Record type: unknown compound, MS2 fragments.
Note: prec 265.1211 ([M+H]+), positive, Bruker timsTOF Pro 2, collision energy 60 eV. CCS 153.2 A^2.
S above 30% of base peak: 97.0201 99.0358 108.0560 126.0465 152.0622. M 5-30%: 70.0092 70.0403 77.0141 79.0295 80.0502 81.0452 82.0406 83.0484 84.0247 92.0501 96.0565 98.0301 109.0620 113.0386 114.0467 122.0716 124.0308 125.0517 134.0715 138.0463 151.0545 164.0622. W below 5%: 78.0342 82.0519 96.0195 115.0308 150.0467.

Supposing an [M+H]+ ion, M works out to 265.1211 - 1.0073 = 264.1138 Da.
Formula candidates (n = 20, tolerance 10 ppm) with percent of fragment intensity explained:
C11H13FN6O +1.3 ppm, 94%
C10H20N2O4S -2.1 ppm, 64%
C8H14F2N6O2 -3.1 ppm, 79%
C9H18FN4O2P -5.0 ppm, 78%
C14H12N6 +5.6 ppm, 63%
C11H13FN6O explains the most fragment signal, so it is taken as the formula (+1.3 ppm, 8 rings plus double bonds).
Product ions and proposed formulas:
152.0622 C7H7FN3+, loss of C4H7N3O
126.0465 C5H5FN3+, loss of C6H9N3O
114.0467 C4H5FN3+, loss of C7H9N3O
108.0560 C5H6N3+, loss of C6H8FN3O
99.0358 C4H4FN2+, loss of C7H10N4O
97.0201 C4H2FN2+, loss of C7H12N4O
81.0452 C4H5N2+, loss of C7H9FN4O
Fragment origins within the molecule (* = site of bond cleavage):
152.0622 *CC(*)CNc1ncc(F)cn1
126.0465 *CNc1ncc(F)cn1
114.0467 *Nc1ncc(F)cn1
99.0358 *c1ncc(F)cn1
Pretty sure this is Fc1cnc(NCC2CCC(c3ncn[nH]3)O2)nc1 - formula checks out as C11H13FN6O.
